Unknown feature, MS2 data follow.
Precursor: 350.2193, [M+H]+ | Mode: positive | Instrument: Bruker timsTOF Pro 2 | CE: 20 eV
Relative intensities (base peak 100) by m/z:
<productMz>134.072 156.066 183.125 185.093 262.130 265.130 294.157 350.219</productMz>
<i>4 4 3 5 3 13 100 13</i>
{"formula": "C17H27N5O3", "smiles": "COC1CC(c2nc(C)n[nH]2)N(C(=O)C2CC(=O)N(C(C)(C)C)C2)C1"}
